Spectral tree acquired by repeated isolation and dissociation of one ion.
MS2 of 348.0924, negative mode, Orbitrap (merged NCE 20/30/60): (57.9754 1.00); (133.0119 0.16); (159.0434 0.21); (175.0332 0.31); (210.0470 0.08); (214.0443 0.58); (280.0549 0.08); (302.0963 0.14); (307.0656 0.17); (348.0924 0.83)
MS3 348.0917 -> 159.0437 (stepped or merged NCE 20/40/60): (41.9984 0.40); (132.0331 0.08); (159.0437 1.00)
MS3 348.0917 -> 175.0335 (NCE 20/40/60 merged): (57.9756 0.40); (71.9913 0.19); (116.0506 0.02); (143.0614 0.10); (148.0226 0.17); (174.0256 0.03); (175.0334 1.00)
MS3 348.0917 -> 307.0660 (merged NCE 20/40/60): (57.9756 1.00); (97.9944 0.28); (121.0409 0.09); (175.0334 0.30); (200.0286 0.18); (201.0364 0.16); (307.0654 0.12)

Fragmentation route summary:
C18H14N5OS- -(C2H3N)-> C16H11N4OS-
1. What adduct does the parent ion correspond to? [M-H]-
2. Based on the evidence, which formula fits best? C18H15N5OS
3. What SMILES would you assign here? Cc1nn2c(CNC(=O)c3cccnc3)c(-c3ccccc3)nc2s1
4. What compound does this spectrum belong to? N-({2-METHYL-6-PHENYLIMIDAZO[2,1-B][1,3,4]THIADIAZOL-5-YL}METHYL)PYRIDINE-3-CARBOXAMIDE
